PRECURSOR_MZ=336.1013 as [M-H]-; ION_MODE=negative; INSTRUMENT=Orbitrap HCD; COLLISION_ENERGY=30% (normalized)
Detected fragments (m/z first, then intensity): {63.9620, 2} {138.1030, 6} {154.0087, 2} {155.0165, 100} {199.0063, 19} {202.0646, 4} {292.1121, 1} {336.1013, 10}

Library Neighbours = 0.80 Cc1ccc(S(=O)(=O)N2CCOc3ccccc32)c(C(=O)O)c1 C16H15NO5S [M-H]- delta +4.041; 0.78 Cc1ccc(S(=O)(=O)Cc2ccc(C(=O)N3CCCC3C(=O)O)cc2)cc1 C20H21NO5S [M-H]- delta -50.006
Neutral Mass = 337.1096
Candidate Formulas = C8H22ClFN5O4P (+1.1 ppm), C12H23ClF3NO2S (-1.3 ppm), C15H22ClF2NOS (+2.1 ppm), C15H19N3O4S (-3.1 ppm), C11H15N9O2S (+4.8 ppm); 34 CHNOPSFCl formulas within 5 ppm
Formula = C15H19N3O4S
Precursor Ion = C15H18N3O4S-
Fragments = 199.0063 C8H7O4S-, 155.0165 C7H7O2S-, 138.1030 C7H12N3-
Smiles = Cc1ccc(S(=O)(=O)Nc2cc(C(C)(C)C)[nH]n2)cc1C(=O)O
